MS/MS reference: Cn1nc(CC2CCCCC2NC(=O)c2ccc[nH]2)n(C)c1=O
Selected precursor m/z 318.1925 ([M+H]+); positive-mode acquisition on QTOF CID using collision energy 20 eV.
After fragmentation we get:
M/Z                  RelativeIntensity
-----------------------------------------
94.029               0.05
126.067              0.03
208.145              0.49
225.172              1.00
251.151              0.72
318.193              0.46
CCS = 178.7
